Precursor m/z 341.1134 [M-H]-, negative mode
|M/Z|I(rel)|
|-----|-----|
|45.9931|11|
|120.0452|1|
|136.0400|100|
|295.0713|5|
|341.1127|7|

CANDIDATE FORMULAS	C13H18F4N2O4 (+1.2 ppm), C19H19FN2OS (+1.4 ppm), C18H18N2O5 (-2.6 ppm), C14H14F4N6 (-2.7 ppm), C22H18N2S (+4.7 ppm); 36 CHNOPSFCl formulas within 5 ppm
FORMULA	C18H18N2O5
NEUTRAL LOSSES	C2H6O (ethanol) to 295.0713
CLASS	Organic acids and derivatives > Carboxylic acids and derivatives > Amino acids, peptides, and analogues
GROUPS	ester; amide; nitro; benzene ring
SMILES	CCOC(=O)C(Cc1ccc([N+](=O)[O-])cc1)NC(=O)c1ccccc1
INSTRUMENT	Orbitrap ID-X
COLLISION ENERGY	stepped or merged NCE 15/20/60
